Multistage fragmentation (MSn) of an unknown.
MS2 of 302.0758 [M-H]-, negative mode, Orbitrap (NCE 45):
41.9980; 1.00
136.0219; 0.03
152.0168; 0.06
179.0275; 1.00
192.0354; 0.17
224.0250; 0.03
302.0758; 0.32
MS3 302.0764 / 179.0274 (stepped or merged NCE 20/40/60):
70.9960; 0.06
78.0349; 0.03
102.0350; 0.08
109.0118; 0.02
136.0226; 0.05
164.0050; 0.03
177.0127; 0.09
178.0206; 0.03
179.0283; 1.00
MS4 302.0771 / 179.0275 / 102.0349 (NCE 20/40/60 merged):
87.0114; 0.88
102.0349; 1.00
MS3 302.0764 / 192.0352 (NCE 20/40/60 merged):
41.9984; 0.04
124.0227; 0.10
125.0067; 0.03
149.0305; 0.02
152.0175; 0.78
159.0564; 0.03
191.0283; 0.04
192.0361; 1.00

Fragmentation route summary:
C15H13FN3OS-, minus C7H6FN gives C8H7N2OS-, minus CH3NOS gives C7H4N-
C15H13FN3OS-, minus C6H5FN gives C9H8N2OS-
{"formula": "C15H14FN3OS", "smiles": "c1(C)c(C)sc2nc(CNc3ccc(F)cc3)[nH]c(=O)c12"}
